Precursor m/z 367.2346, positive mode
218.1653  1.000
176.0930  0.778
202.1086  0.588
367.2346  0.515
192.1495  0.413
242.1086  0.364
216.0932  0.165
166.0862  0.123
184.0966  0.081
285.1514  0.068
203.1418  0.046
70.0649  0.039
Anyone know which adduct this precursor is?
[M+H]+
Possible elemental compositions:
C11H30N10O2S (-0.2 ppm), C18H36ClFN2S (+0.4 ppm), C19H26N8 (-2.0 ppm), C13H31ClN8O2 (+4.0 ppm), C20H37Cl2F (+4.6 ppm); 15 CHNOPSFCl formulas within 5 ppm
Anyone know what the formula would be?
C19H26N8
What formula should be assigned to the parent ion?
C19H27N8+
Number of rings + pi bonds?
11
Substructures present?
piperazine; imidazole; pyrimidine
SMILES:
C1CN(c2ncnc3ncn(C)c23)CCN1c1cc(C(C)(C)C)nc(C)n1
Q: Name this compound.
6-[4-(6-tert-butyl-2-methylpyrimidin-4-yl)piperazin-1-yl]-7-methyl-7H-purine
Instrument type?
Orbitrap ID-X
Collision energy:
45% (normalized)
